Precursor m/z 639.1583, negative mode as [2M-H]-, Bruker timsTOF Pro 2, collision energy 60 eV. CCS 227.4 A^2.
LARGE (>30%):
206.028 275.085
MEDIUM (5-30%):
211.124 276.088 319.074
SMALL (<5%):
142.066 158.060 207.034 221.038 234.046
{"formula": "C15H16N2O4S", "rdbe": "9"}
